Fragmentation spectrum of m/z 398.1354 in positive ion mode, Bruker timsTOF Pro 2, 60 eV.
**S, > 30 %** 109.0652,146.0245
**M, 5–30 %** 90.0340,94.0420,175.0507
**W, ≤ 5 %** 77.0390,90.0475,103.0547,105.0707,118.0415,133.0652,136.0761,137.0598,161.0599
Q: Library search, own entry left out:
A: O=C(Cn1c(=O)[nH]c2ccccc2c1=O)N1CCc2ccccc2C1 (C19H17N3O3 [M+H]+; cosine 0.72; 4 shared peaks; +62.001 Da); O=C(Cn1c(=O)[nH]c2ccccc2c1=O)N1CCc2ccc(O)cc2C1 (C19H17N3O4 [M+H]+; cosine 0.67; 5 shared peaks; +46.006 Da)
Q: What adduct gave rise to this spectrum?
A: [M+H]+
Q: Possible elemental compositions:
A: C14H25Cl2N5O4 (-0.6 ppm), C20H19N3O6 (+1.9 ppm), C12H23N5O8S (+3.5 ppm), C12H24ClN7O4S (-4.5 ppm), C24H19N3OS (+8.2 ppm); 142 CHNOPSFCl formulas within 10 ppm
Q: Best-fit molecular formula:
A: C20H19N3O6
Q: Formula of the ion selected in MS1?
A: C20H20N3O6+
Q: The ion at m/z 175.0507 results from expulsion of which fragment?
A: C11H13NO4
Q: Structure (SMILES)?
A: COc1cccc(C(CC(=O)O)NC(=O)Cn2c(=O)[nH]c3ccccc3c2=O)c1
